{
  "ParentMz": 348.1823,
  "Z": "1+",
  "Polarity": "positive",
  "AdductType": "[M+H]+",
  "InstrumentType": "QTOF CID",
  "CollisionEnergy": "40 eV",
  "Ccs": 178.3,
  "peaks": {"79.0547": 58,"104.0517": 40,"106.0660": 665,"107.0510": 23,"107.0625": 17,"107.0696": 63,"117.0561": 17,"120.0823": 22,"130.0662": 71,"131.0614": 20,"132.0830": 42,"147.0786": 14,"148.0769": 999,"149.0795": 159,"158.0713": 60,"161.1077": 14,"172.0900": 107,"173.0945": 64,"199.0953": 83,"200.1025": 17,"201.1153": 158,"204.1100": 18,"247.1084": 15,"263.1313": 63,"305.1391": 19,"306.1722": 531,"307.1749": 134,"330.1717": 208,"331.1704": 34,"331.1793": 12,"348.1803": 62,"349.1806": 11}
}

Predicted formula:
C20H21N5O
Assigned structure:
CC(=O)Nc1cccc(CN2CCn3c(nnc3-c3ccccc3)C2)c1
